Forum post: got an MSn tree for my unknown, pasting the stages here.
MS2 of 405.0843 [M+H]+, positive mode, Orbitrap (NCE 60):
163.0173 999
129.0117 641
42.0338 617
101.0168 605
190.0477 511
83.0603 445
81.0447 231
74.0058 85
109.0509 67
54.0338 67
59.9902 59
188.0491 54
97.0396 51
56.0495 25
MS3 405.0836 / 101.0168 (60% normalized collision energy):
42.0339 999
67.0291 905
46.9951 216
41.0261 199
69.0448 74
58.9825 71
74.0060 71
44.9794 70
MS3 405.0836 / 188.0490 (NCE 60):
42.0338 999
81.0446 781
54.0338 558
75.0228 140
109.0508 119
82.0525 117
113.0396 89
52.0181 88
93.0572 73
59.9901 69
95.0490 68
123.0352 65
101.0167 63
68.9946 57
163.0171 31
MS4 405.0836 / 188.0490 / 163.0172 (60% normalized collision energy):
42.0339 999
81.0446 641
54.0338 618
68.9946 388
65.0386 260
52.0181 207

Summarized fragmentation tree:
C15H16F3N4O4S+, minus C12H11F3N2O4 gives C3H5N2S+
C15H16F3N4O4S+, minus C9H6F3NO2 gives C6H10N3O2S+
1. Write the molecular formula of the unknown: C15H15F3N4O4S
2. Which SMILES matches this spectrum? Cn1cnc(S(=O)(=O)NC2CCN(c3cccc(OC(F)(F)F)c3)C2=O)c1
